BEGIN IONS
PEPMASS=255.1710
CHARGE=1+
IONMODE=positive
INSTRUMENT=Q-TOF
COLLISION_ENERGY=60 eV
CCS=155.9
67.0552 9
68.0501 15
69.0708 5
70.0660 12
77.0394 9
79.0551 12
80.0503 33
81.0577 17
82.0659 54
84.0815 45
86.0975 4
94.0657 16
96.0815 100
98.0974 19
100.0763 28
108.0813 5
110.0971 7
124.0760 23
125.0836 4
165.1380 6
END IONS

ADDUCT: [M+H]+
DIAGNOSTIC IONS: 84.0815 = tetrahydropyridinium (piperidine type)
FORMULA: C13H22N2O3
GROUPS: amide; lactam; methoxy; piperidine
SMILES: O=C1CCCCN1C1CCCN(C(=O)COC)C1
